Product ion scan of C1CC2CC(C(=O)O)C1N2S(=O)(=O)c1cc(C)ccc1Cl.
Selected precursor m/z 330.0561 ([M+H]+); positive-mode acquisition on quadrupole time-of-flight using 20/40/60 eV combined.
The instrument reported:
[pk 89.0393 18; pk 123.0684 21; pk 125.0159 100; pk 153.0220 15; pk 188.9778 27; pk 248.0840 23; pk 284.0513 15; pk 312.0463 93]
Ion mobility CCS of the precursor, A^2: 163.2
